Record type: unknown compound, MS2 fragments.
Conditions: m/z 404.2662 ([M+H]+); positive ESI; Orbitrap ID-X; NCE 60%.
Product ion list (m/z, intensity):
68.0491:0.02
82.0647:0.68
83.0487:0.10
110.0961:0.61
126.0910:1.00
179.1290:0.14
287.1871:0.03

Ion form [M+H]+; neutral M computed as 404.2662 - 1.0073 = 403.2589.
17 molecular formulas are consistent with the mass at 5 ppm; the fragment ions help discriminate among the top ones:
C18H34FN5O4 -1.4 ppm, 99%
C21H33N5O3 +1.4 ppm, 100%
C15H34N9O2P +4.0 ppm, 100%
Candidate C21H33N5O3 preferred (+1.4 ppm, RDBE 8); candidates such as C15H34N9O2P achieve the same coverage only with more heteroatom kinds.
How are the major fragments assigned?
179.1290 C9H15N4+, loss of C12H19NO3
126.0910 C7H12NO+, loss of C14H22N4O2
110.0961 C7H12N+, loss of C14H22N4O3
83.0487 C5H7O+, loss of C16H27N5O2
82.0647 C5H8N+, loss of C16H26N4O3
Possible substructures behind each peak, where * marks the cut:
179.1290 *N1C2CCC1CC(n1cncn1)C2
110.0961 *C1CC2CCC(C1)N2*
82.0647 *C1CCN(*)CC1
Correct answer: CC(C)(C)OC(=O)N1CCC(CC(=O)N2C3CCC2CC(n2cncn2)C3)CC1 with formula C21H33N5O3
